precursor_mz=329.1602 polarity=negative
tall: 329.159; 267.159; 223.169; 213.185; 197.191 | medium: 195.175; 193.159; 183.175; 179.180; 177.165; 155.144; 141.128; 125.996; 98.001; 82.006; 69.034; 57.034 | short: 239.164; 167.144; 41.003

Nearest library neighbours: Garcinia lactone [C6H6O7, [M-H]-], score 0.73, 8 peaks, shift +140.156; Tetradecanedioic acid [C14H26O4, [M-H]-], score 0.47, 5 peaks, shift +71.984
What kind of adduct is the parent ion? [M-H]-
What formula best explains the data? C16H26O7
To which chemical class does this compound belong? Organic acids and derivatives > Carboxylic acids and derivatives > Tricarboxylic acids and derivatives
Which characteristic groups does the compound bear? carboxylic acid; lactone; alcohol; long alkyl chain
Annotation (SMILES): CCCCCCCCCCC1C(=O)OC(C(=O)O)C1(O)C(=O)O
MS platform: Orbitrap ID-X, MSn scans merged into one pseudo-MS2
Which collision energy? merged NCE 20/30/40/60
